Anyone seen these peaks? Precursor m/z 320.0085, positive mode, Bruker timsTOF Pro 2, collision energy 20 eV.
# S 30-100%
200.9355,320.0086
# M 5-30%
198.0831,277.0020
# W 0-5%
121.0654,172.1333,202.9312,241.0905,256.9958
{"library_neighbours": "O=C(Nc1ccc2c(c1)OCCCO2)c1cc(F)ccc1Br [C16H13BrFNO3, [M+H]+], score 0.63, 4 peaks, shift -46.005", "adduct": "[M+H-H2O]+", "formula": "C15H13BrFNO2", "smiles": "O=C(NCc1cccc(CO)c1)c1c(F)cccc1Br"}
